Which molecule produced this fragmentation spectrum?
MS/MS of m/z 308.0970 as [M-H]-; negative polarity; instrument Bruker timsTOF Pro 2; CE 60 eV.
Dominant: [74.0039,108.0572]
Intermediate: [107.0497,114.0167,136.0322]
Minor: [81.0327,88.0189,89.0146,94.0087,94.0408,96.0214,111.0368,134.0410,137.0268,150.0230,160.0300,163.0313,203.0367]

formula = C13H13F2N5O2
smiles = O=C(NCC1CCC(c2ncn[nH]2)O1)c1ncc(F)cc1F
